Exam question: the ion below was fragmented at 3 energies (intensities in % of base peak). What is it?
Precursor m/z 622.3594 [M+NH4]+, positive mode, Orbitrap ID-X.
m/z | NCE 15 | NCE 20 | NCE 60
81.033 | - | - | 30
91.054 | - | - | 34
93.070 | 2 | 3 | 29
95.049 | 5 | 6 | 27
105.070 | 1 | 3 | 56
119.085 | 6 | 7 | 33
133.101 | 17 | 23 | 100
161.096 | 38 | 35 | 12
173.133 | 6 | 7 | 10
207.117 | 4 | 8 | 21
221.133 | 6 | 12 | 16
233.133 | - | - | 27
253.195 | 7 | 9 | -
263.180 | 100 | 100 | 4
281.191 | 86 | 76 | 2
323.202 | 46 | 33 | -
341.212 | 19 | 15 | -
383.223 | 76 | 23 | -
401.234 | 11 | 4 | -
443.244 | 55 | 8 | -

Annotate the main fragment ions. 443.244 C26H35O6+, 401.234 C24H33O5+, 383.223 C24H31O4+, 341.212 C22H29O3+, 323.202 C22H27O2+, 161.096 C11H13O+, 133.101 C10H13+, 119.085 C9H11+
What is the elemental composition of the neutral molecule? C33H48O10
Tentative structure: C=C1C(OC(C)=O)CCC2(C)C(OC(C)=O)C(OC(C)=O)C3=C(C)CC(OC(=O)C(C)CC)C(C(OC(C)=O)C12)C3(C)C
